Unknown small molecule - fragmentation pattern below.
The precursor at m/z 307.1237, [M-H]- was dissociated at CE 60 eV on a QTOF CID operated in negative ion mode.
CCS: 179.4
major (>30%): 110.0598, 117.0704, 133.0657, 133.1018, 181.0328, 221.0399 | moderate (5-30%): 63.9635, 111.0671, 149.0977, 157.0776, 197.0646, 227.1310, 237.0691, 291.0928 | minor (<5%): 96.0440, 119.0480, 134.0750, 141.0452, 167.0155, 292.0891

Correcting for [M-H]-, the parent compound comes out at 307.1237 + 1.0073 = 308.1310 Da.
10 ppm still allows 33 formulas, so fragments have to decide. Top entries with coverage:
C14H20N4O2S +0.9 ppm, 100%
C11H21FN4O3S -2.8 ppm, 97%
C12H25N2O3PS -4.5 ppm, 98%
C19H17FN2O -4.9 ppm, 93%
Consensus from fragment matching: C14H20N4O2S (+0.9 ppm error, RDBE 7).
Here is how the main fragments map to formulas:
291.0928 C13H15N4O2S-, loss of CH4
197.0646 C10H13O2S-, loss of C4H6N4
181.0328 C9H9O2S-, loss of C5H10N4
133.1018 C10H13-, loss of C4H6N4O2S
117.0704 C9H9-, loss of C5H10N4O2S
111.0671 C4H7N4-, loss of C10H12O2S
63.9635 O2S-, loss of C14H19N4
Q: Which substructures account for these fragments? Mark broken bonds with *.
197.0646 *S(=O)(=O)c1ccc(C(C)(C)C)cc1
133.1018 *c1ccc(C(C)(C)C)cc1
111.0671 *Nc1nc(CC)n[nH]1
Solution: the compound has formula C14H20N4O2S and SMILES CCc1n[nH]c(NS(=O)(=O)c2ccc(C(C)(C)C)cc2)n1.
